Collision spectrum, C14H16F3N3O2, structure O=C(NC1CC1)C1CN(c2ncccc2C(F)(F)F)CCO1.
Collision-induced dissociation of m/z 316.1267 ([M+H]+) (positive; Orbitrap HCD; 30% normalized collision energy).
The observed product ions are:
[189.063, 12] [203.079, 4] [213.083, 6] [231.074, 100] [239.063, 3] [259.069, 3] [316.127, 10]
